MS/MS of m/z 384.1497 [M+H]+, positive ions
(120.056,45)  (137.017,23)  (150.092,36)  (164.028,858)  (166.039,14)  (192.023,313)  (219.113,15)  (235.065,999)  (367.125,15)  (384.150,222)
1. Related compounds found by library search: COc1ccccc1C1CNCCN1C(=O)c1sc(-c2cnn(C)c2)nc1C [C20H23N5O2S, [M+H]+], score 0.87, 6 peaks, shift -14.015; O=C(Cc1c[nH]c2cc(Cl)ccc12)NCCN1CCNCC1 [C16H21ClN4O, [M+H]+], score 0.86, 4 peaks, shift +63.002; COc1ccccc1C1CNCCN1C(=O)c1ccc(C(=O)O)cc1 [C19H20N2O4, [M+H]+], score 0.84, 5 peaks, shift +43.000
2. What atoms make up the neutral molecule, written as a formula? C19H21N5O2S
3. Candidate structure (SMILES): c1cccc(C2CNCCN2C(=O)c2cnc(-c3cnn(C)c3)s2)c1OC
4. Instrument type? Bruker timsTOF Pro 2
5. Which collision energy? 20/40/60 eV combined
6. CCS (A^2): 196.9
